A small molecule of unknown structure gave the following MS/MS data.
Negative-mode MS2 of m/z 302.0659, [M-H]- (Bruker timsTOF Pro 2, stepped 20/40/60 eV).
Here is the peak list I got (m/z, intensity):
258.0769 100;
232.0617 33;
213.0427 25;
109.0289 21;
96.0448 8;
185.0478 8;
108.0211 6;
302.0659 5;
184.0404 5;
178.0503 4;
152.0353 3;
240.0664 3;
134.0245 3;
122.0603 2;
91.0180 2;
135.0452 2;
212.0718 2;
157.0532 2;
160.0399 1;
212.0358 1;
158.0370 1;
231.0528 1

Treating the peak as [M-H]- leaves a neutral of 302.0659 + 1.0073 = 303.0732 Da.
At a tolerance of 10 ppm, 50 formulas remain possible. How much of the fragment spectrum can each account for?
C9H14N5O5P -0.3 ppm, 100%
C7H16F2N5O2PS +0.5 ppm, 99%
C10H14ClN5O4 -0.8 ppm, 100%
C15H13NO6 -3.7 ppm, 100%
Tied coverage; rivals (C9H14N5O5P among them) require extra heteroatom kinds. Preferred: C15H13NO6, -3.7 ppm, RDBE 10.
Sub-formulas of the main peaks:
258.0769 C14H12NO4-, loss of carbon dioxide (CO2)
232.0617 C12H10NO4-, loss of C3H2O2
184.0404 C11H6NO2-, loss of C4H6O4
178.0503 C9H8NO3-, loss of C6H4O3
109.0289 C6H5O2-, loss of C9H7NO4
108.0211 C6H4O2-, loss of C9H8NO4
96.0448 C5H6NO-, loss of C10H6O5
Our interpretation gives 5-{[(2,3-dihydro-1,4-benzodioxin-5-yl)formamido]methyl}furan-2-carboxylic acid (C15H13NO6): O=C(O)c1ccc(CNC(=O)c2cccc3c2OCCO3)o1
